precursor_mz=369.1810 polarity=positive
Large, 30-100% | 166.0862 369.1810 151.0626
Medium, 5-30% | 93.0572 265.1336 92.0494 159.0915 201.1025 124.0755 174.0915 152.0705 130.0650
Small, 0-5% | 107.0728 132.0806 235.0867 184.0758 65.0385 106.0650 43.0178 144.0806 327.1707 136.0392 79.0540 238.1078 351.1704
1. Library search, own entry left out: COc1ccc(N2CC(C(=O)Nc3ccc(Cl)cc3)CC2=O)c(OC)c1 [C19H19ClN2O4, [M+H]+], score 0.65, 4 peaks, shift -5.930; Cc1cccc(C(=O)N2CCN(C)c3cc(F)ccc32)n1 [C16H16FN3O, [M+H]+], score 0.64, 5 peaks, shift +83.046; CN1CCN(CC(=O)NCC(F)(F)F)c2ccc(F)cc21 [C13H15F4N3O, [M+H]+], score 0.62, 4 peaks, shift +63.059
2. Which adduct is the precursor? [M+H]+
3. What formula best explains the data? C21H24N2O4
4. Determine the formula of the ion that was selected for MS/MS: C21H25N2O4+
5. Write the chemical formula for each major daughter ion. 265.1336 C17H17N2O+; 166.0862 C9H12NO2+; 159.0915 C10H11N2+; 151.0626 C8H9NO2+; 93.0572 C6H7N+
6. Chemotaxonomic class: Alkaloids and derivatives / Macroline alkaloids
7. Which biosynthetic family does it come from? Alkaloids; Tryptophan alkaloids
8. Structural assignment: CC=C1CN2C3Cc4c([nH]c5ccccc45)C2(O)CC1C3(CO)C(=O)OC
9. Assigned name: 19Z-16-epi-Voacarpine
10. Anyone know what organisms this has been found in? Gelsemium elegans, Gelsemium sempervirens
11. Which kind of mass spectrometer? Orbitrap ID-X, MSn scans merged into one pseudo-MS2
12. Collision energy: stepped or merged NCE 20/30/40/60
